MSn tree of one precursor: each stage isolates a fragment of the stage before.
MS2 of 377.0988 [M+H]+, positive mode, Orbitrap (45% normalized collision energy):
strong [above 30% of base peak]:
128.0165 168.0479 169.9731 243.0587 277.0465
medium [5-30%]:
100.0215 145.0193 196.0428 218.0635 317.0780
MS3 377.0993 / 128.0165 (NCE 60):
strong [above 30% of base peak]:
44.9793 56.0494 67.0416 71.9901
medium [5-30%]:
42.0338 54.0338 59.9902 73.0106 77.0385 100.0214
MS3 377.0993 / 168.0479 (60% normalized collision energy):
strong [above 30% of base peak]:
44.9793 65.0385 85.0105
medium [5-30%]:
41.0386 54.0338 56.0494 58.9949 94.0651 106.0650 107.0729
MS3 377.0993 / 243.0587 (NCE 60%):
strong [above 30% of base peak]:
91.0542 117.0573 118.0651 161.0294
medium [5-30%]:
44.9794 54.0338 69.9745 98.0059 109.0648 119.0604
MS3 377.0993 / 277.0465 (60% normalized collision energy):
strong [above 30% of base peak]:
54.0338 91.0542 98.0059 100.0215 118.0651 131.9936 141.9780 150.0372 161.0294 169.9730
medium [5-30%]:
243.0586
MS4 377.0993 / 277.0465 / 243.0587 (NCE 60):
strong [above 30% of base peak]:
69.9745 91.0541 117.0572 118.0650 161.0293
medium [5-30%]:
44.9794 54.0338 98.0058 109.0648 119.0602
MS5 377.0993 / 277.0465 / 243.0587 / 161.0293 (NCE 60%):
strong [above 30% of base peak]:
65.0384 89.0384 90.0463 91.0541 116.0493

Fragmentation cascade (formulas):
C18H21N2O3S2+, minus C5H10O2S gives C13H11N2OS+
C18H21N2O3S2+, minus C5H8O2 gives C13H13N2OS2+, minus H2S gives C13H11N2OS+
Question: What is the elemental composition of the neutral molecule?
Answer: C18H20N2O3S2
Question: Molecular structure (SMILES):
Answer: CCC(Sc1nc2c(c(=O)n1-c1ccc(C)cc1)SCC2)C(=O)OC
